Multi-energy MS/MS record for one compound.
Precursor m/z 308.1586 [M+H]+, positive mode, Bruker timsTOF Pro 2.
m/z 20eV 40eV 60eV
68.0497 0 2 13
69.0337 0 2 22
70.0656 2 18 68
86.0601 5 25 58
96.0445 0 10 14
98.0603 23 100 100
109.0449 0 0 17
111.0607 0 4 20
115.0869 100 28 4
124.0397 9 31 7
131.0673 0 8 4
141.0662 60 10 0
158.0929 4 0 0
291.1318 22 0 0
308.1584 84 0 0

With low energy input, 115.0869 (C5H11N2O+) is the prominent product ion; with high energy input, 98.0603 (C5H8NO+) is.
Proposed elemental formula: C13H20F3N3O2
Report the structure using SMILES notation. NC(=O)C1CCN(C(=O)NC2CCC(C(F)(F)F)CC2)C1
